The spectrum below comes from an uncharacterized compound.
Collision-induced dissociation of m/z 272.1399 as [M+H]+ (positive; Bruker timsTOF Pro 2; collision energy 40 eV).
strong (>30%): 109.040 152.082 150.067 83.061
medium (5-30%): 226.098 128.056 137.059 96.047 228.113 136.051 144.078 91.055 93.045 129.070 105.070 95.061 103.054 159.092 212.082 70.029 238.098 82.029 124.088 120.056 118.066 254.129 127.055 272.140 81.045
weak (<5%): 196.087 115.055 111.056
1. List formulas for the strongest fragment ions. 152.082 C7H10N3O+; 150.067 C7H8N3O+; 109.040 C5H5N2O+
2. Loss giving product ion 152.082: C8H8O
3. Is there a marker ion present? 91.055 = benzyl/tropylium
4. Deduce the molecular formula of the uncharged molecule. C15H17N3O2
5. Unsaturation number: 9
6. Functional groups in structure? methoxy; aniline nitrogen; benzene ring; morpholine; pyrimidine
7. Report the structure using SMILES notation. COc1ccnc(N2CCOC(c3ccccc3)C2)n1
